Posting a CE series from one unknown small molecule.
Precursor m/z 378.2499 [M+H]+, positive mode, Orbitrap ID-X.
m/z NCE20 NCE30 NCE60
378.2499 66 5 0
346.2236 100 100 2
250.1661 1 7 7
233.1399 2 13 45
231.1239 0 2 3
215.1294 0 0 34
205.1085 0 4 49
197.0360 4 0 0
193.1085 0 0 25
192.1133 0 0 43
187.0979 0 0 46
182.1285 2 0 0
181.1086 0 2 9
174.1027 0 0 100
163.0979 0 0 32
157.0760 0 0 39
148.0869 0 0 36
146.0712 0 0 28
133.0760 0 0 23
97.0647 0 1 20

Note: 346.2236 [C18H28N5O2+] is the top peak at low CE, replaced by 174.1027 [C10H12N3+] once the energy is high.
fragments: 346.2236 C18H28N5O2+; 233.1399 C12H17N4O+; 215.1294 C12H15N4+; 205.1085 C10H13N4O+; 193.1085 C9H13N4O+; 192.1133 C10H14N3O+; 187.0979 C10H11N4+; 174.1027 C10H12N3+
formula: C19H31N5O3
name: 4-[(3R)-3-{[(4-methoxyoxan-4-yl)methyl]amino}pyrrolidin-1-yl]-N,5,6-trimethylpyrimidine-2-carboxamide
smiles: CNC(=O)c1nc(C)c(C)c(N2CCC(NCC3(OC)CCOCC3)C2)n1
